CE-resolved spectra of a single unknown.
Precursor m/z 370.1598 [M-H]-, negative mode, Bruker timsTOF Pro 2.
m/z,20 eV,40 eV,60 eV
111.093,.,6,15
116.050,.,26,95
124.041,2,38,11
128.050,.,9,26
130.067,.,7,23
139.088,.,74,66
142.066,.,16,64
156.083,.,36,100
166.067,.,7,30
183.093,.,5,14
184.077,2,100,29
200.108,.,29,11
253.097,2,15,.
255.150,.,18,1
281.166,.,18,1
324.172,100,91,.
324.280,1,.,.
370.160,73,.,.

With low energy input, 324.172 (C19H22N3O2-) is the prominent product ion; with high energy input, 156.083 (C11H10N-) is.
Give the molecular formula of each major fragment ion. 324.172 C19H22N3O2-; 253.097 C15H13N2O2-; 200.108 C13H14NO-; 184.077 C12H10NO-; 183.093 C12H11N2-; 166.067 C12H8N-; 156.083 C11H10N-; 142.066 C10H8N-. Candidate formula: C20H25N3O2S. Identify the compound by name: 4-(1H-indol-3-yl)-1-[4-(pyrrolidine-1-carbonyl)-1,3-thiazolidin-3-yl]butan-1-one. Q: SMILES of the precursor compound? O=C(C1CSCN1C(=O)CCCc1c[nH]c2ccccc12)N1CCCC1.
